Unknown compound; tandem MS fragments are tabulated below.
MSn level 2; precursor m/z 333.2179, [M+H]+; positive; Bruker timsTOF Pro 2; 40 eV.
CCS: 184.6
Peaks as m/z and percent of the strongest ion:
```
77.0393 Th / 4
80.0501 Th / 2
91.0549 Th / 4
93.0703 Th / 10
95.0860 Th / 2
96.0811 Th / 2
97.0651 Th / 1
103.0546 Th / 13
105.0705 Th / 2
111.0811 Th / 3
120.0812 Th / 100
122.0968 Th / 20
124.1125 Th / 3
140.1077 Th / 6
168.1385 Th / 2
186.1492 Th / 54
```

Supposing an [M+H]+ ion, M works out to 333.2179 - 1.0073 = 332.2106 Da.
19 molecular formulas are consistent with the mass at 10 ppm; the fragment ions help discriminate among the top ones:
C12H28N8OS -0.2 ppm, 94%
C19H28N2O3 +1.9 ppm, 100%
C15H24N8O +10.0 ppm, 100%
Fragments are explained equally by C19H28N2O3 and C15H24N8O; identified formula C19H28N2O3 (+1.9 ppm, RDBE 7).
MS2 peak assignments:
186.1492 C10H20NO2+, loss of C9H9NO
140.1077 C8H14NO+, loss of C11H15NO2
122.0968 C8H12N+, loss of C11H17NO3
120.0812 C8H10N+, loss of C11H19NO3; phenylalanine immonium
103.0546 C8H7+, loss of C11H22N2O3
93.0703 C7H9+, loss of C12H20N2O3
77.0393 C6H5+, loss of C13H24N2O3; phenyl
Assign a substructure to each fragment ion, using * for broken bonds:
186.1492 *N1CCC2(CC1)C(O)CC2OCC
140.1077 *C1CC(O)C12CCN(*)CC2
122.0968 *C(N)Cc1ccccc1
120.0812 *C(N)Cc1ccccc1
The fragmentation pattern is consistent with CCOC1CC(O)C12CCN(C(=O)C(N)Cc1ccccc1)CC2, formula C19H28N2O3.
